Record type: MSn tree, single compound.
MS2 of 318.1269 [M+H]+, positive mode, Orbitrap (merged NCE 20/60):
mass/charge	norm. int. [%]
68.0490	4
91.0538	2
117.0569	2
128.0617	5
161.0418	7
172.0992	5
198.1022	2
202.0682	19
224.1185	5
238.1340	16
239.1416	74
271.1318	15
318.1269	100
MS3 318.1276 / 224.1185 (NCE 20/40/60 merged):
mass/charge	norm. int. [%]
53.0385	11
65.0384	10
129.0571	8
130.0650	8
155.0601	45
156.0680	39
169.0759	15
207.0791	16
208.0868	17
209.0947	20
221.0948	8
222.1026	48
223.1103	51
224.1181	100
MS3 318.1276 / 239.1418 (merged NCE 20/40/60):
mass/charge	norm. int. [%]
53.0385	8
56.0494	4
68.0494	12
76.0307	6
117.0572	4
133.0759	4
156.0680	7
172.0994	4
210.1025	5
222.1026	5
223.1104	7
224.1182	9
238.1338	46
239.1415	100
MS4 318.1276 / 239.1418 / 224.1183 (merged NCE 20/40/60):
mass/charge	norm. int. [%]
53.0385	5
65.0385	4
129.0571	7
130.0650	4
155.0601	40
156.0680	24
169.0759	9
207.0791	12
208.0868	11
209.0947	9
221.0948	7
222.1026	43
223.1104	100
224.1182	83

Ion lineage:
C16H20N3O2S+, minus C2H6O2S gives C14H14N3+
C16H20N3O2S+, minus CH3O2S gives C15H17N3+, minus CH3 gives C14H14N3+
- Predicted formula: C16H19N3O2S
- Structure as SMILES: CCc1cc(Nc2ccc(S(C)(=O)=O)cc2)nc(C2CC2)n1
